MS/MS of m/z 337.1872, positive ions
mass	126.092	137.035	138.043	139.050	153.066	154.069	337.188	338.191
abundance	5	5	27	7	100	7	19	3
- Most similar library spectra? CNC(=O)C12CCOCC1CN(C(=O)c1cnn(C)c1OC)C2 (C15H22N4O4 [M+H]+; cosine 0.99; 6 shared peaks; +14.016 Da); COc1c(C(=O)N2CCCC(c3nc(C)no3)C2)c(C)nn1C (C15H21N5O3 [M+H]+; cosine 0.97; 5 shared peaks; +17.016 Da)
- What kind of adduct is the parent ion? [M+H]+
- Possible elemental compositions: C16H24N4O4 (+0.5 ppm), C17H20N8 (-3.5 ppm), C14H29FN4S2 (-5.5 ppm); 29 CHNOPSFCl formulas within 10 ppm
- State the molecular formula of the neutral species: C16H24N4O4
- Predicted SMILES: CNC(=O)C12CCOCC1CN(C(=O)c1c(C)nn(C)c1OC)C2
- Instrument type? Bruker timsTOF Pro 2
- Energy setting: 20/40/60 eV combined
- CCS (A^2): 178.4
